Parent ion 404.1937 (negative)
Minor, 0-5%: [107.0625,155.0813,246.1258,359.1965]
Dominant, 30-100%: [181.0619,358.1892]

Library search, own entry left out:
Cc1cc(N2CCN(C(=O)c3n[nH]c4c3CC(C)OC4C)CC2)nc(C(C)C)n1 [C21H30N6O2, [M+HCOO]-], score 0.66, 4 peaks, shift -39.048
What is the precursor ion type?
[M+HCOO]-
Which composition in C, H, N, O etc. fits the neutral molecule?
C18H25N5O3
Molecular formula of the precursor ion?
C19H26N5O5-
Note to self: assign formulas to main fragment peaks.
359.1965 C18H25N5O3-, 358.1892 C18H24N5O3-, 107.0625 C6H7N2-
Which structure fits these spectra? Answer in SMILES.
Cc1ccc(NC(=O)NC(c2nc(C(C)C)no2)C2CCOCC2)cn1
Instrument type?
Bruker timsTOF Pro 2
Which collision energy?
20 eV
Collision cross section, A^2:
205.9
